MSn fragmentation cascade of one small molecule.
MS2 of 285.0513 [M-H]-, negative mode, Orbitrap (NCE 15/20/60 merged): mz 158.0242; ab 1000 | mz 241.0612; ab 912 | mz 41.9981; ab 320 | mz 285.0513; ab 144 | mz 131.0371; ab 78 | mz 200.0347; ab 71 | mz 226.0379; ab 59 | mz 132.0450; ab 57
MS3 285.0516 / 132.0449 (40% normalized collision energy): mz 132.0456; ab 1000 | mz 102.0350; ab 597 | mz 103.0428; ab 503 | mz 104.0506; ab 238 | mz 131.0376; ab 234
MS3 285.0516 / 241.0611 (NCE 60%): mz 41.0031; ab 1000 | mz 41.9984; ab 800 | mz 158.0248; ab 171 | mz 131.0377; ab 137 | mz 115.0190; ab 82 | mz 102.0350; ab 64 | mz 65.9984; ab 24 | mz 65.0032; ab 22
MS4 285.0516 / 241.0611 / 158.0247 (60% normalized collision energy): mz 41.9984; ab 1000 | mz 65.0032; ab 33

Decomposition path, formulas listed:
C14H9N2O5-, minus C6H3NO4 gives C8H6NO-
C14H9N2O5-, minus CO2 gives C13H9N2O3-, minus C4H5NO gives C9H4NO2-
Molecular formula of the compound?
C14H10N2O5
Elucidated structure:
o1c(C(=O)O)cc2cc(NC(=O)c3cc(C)no3)ccc12
